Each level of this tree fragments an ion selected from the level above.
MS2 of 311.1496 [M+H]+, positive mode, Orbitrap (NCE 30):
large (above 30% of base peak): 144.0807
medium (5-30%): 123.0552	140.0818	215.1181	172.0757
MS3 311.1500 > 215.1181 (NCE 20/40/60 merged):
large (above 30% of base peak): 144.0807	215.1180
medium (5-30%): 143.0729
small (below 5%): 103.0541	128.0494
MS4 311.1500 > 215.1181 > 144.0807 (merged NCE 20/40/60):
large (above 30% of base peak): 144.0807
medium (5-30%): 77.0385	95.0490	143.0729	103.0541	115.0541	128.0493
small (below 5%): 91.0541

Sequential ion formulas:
C17H19N4O2+ -(C4H4N2O)-> C13H15N2O+ -(C3H5NO)-> C10H10N+
State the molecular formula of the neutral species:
C17H18N4O2
Candidate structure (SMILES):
Cn1cc(CC(=O)NCCn2ncccc2=O)c2ccccc21
